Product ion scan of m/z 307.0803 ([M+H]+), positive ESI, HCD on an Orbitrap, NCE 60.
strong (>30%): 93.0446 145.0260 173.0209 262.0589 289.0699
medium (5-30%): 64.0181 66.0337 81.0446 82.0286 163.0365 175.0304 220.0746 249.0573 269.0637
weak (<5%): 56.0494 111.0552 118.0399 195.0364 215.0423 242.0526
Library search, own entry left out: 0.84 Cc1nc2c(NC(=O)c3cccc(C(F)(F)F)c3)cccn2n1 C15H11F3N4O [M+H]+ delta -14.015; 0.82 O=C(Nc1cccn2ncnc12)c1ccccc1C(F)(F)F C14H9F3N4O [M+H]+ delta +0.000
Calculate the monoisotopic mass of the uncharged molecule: 306.0728
Possible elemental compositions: C14H9F3N4O (+0.6 ppm), C13H16F2O4S (-2.3 ppm), C7H16ClFN4O6 (-4.0 ppm), C9H19ClO9 (+4.1 ppm); 33 CHNOPSFCl formulas within 5 ppm
Formula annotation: C14H9F3N4O
Losses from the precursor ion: H2O (water) to 289.0699
Translate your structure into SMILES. O=C(Nc1cccn2cnnc12)c1cccc(C(F)(F)F)c1
Annotated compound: N-{[1,2,4]TRIAZOLO[4,3-A]PYRIDIN-8-YL}-3-(TRIFLUOROMETHYL)BENZAMIDE
